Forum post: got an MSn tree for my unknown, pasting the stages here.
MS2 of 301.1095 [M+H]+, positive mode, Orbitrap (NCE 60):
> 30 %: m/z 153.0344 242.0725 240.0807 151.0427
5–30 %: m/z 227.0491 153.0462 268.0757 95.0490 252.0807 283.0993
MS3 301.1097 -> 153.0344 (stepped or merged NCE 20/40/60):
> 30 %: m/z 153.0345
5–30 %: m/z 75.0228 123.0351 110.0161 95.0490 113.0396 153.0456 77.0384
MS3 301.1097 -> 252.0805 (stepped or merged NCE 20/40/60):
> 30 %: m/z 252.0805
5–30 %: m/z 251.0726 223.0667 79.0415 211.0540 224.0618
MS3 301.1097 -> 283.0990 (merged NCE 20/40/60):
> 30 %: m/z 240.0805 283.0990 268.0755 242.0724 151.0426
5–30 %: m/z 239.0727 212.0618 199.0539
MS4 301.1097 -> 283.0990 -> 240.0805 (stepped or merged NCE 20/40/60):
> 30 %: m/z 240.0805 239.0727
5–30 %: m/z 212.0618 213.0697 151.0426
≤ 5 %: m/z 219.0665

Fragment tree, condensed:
C15H14FN4O2+ -(C7H8N4)-> C8H6FO2+
C15H14FN4O2+ -(CH5O2)-> C14H9FN4+
C15H14FN4O2+ -(H2O)-> C15H12FN4O+ -(C2H3O)-> C13H9FN4+
formula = C15H13FN4O2
smiles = COc1ccc(C(=O)Nc2cccn3c(C)nnc23)cc1F
name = 3-FLUORO-4-METHOXY-N-{3-METHYL-[1,2,4]TRIAZOLO[4,3-A]PYRIDIN-8-YL}BENZAMIDE
